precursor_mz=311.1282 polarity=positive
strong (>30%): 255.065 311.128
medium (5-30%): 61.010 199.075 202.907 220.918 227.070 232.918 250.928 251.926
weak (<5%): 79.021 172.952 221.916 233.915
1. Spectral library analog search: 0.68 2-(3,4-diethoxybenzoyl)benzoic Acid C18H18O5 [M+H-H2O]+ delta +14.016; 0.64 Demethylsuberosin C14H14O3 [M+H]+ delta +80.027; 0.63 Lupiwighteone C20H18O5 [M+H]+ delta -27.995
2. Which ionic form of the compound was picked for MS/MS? [M+H]+
3. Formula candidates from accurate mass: C11H20ClFN4O3 (+0.4 ppm), C12H24ClN2O3P (-1.2 ppm), C19H18O4 (+1.3 ppm), C11H19F5O4 (+1.8 ppm); 19 CHNOPSFCl formulas within 5 ppm
4. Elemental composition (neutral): C19H18O4
5. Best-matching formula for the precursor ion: C19H19O4+
6. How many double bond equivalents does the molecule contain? 11
7. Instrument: Orbitrap ID-X
8. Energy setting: 30% (normalized)
